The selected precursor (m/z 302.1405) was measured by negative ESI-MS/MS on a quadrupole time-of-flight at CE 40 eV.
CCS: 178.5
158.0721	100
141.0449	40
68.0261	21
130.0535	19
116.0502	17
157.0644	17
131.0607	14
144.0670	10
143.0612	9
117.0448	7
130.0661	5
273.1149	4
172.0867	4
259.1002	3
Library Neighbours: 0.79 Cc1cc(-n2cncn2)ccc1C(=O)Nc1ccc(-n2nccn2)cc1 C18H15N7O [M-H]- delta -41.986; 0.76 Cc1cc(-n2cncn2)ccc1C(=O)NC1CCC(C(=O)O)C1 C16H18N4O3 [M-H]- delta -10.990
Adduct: [M-H]-
Candidate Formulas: C10H18F5N5 (-1.5 ppm), C18H17N5 (-2.0 ppm), C17H21NO4 (+2.4 ppm), C15H18FN5O (-5.8 ppm), C17H22ClN3 (-8.1 ppm); 23 CHNOPSFCl formulas within 10 ppm
Formula: C18H17N5
Precursor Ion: C18H16N5-
Smiles: Cc1cc(CNc2cccc(C#N)c2C)ccc1-n1cncn1
